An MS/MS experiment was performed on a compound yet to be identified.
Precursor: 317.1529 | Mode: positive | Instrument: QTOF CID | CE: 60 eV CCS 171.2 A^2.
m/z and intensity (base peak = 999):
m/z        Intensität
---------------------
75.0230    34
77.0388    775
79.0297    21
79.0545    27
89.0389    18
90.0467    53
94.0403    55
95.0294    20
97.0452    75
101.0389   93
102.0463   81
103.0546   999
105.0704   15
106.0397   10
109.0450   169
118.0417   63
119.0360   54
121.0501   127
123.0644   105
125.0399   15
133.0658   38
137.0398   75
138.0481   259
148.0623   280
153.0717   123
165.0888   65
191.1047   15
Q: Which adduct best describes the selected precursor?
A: [M+H]+
Q: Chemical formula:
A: C15H17FN6O
Q: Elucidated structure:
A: COc1cccc(F)c1C(C)Nc1nc(N)c2cnn(C)c2n1
